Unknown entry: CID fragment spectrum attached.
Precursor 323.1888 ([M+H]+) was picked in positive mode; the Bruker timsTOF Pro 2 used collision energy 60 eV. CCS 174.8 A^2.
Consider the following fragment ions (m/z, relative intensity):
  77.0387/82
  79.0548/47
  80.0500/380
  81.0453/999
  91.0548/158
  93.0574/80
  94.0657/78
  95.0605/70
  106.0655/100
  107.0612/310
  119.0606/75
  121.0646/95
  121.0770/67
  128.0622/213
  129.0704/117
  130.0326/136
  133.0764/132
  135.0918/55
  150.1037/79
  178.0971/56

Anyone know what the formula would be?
C19H22N4O
Present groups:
urea; benzene ring; piperidine; pyrazole
Name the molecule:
N-{1H,1aH,6H,6aH-cyclopropa[a]inden-1-yl}-3-(1H-pyrazol-4-yl)piperidine-1-carboxamide
SMILES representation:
O=C(NC1C2Cc3ccccc3C21)N1CCCC(c2cn[nH]c2)C1
